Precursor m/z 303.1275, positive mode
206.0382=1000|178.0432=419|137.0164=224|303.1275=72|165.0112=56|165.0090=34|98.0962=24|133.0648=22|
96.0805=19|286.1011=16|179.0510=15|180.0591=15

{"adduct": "[M+H]+", "candidate_formulas": "C15H18N4OS (+0.3 ppm), C12H25ClFO3P (-3.9 ppm), C10H13F3N8 (-4.3 ppm), C13H25Cl2FO2 (-4.4 ppm), C10H18F4N4S (+4.6 ppm); 19 CHNOPSFCl formulas within 5 ppm", "formula": "C15H18N4OS", "smiles": "Cc1nc(N)c2c(C)c(C(=O)N3CCCC4CC43)sc2n1", "instrument": "Orbitrap ID-X", "collision_energy": "45% (normalized)"}
